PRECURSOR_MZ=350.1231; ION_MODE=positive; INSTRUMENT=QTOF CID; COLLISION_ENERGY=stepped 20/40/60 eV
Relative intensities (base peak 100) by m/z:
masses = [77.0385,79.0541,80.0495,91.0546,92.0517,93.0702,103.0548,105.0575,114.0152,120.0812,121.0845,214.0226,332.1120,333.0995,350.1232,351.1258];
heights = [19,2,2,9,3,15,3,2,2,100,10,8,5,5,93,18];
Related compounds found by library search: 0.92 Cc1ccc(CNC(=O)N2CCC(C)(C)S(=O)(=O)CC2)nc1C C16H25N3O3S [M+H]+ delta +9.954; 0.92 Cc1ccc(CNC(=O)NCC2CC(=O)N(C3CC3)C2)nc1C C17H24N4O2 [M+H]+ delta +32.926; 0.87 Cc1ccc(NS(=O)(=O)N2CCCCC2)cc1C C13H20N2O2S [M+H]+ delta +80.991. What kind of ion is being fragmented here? [M+H]+. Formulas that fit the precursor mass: C13H24ClN5S2 (-1.0 ppm), C12H16N9O2P (-1.8 ppm), C16H14F3N5O (+2.2 ppm), C12H20ClF4N3O2 (-6.3 ppm), C11H23ClF2N3O3P (+7.0 ppm); 78 CHNOPSFCl formulas within 10 ppm. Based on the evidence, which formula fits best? C16H14F3N5O. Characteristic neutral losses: H3N (ammonia) to 333.0995. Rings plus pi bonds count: 11. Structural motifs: amide, pyridine, pyrazole, pyrimidine, trifluoromethyl. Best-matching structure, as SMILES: Cc1cnc(CNC(=O)c2cc3nccc(C(F)(F)F)n3n2)c(C)c1.
